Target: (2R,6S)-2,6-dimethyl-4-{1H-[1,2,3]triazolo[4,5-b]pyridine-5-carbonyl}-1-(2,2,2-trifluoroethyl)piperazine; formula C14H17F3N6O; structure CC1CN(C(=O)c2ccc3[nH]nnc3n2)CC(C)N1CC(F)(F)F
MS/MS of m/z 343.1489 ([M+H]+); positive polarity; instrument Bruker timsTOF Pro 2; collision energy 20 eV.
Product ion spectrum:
- STRONG, above 30% of base peak: 343.149 [C14H18F3N6O+] / 315.143 / 258.085
- MEDIUM, 5-30%: 286.091 [C11H11F3N5O+] / 204.088 [C9H10N5O+] / 197.126 [C8H16F3N2+] / 140.069 [C5H9F3N+] / 119.024
